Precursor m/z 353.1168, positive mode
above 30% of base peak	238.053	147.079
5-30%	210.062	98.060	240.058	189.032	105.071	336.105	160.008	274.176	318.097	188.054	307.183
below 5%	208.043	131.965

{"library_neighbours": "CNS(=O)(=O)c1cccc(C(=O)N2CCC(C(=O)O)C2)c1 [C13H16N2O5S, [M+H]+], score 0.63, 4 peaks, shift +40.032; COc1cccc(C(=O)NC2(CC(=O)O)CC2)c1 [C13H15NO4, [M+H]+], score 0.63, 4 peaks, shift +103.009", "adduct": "[M+H]+", "neutral_mass": "352.1093", "formula": "C16H20N2O5S", "precursor_ion": "C16H21N2O5S+", "rdbe": "8", "smiles": "O=S(=O)(NCC(Cc1ccc(C)cc1)C(=O)O)c1c(C)noc1C", "instrument": "Bruker timsTOF Pro 2", "collision_energy": "20 eV", "ccs": "259.3"}
